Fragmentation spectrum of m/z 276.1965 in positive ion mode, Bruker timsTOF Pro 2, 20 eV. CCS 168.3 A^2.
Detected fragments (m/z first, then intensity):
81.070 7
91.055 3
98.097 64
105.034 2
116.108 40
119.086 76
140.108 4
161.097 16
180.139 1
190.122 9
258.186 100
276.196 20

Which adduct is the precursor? [M+H]+. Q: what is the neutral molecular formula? C17H25NO2. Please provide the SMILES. CC(C)(CC(=O)NCC1CCCC1O)c1ccccc1. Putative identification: N-{[(1R,2S)-2-hydroxycyclopentyl]methyl}-3-methyl-3-phenylbutanamide.
